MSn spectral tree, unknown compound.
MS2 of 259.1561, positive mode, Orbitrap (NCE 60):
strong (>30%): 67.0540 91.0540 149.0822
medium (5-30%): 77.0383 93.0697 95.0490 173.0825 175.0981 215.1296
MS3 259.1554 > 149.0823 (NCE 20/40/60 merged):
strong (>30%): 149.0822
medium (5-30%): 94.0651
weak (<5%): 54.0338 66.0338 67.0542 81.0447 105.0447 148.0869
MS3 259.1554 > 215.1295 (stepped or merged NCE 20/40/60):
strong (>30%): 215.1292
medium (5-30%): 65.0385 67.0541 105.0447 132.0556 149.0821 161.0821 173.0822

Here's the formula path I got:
C14H19N4O+ -(C7H10O)-> C7H9N4+
C14H19N4O+ -(C2H4O)-> C12H15N4+
Adduct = [M+H]+
Formula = C14H18N4O
Smiles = Cc1nnc(N2C3CCC2CC(O)C3)c(C#N)c1C
